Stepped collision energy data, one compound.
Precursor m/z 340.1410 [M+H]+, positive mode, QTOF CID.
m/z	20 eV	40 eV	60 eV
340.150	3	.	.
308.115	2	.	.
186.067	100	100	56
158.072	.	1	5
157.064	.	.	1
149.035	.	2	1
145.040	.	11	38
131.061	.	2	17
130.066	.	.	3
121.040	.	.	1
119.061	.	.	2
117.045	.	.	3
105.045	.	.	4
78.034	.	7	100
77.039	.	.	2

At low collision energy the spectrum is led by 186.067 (C10H8N3O+); at high energy, 78.034 (C5H4N+) takes over.
{"fragments": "186.067 C10H8N3O+, 78.034 C5H4N+", "formula": "C17H17N5O3", "smiles": "COC(=O)c1[nH]c(C)cc1NC(=O)c1cnn(-c2ccccn2)c1C"}
